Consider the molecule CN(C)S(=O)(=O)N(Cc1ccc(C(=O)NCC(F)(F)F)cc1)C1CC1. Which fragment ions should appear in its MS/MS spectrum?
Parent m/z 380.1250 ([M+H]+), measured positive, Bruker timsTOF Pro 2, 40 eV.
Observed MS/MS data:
188.0688 / 100; 216.0637 / 97; 118.0418 / 6; 107.0493 / 3; 168.0626 / 3
CCS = 180.2
